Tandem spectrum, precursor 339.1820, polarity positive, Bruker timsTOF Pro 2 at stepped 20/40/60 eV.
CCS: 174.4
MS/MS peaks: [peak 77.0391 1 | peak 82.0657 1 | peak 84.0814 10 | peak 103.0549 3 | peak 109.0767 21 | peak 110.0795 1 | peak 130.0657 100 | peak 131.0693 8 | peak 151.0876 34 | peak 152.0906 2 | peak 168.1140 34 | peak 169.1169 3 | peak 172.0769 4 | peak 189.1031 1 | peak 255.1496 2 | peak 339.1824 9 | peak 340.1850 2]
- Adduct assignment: [M+H]+
- Anyone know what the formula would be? C19H22N4O2
- Substructure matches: amide, benzene ring, indole
- Best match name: 3-(1H-indol-3-yl)-N-[1-(5-methyl-1,2,4-oxadiazol-3-yl)cyclopentyl]propanamide
- Inferred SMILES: Cc1nc(C2(NC(=O)CCc3c[nH]c4ccccc34)CCCC2)no1
